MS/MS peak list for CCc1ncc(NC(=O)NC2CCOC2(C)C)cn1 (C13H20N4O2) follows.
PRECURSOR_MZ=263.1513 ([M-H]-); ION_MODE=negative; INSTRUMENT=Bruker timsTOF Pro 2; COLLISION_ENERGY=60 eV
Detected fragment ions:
tall (30-100%): 122.0724 / 107.0494
medium (5-30%): 95.0618
